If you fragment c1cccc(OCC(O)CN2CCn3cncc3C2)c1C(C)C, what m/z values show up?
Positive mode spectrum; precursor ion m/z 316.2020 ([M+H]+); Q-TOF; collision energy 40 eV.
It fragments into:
strong (>30%): 81.0446 83.0601 122.0715 136.0872 316.2015
medium (5-30%): 95.0607 96.0681 108.0557 108.0684 124.0870 164.1182
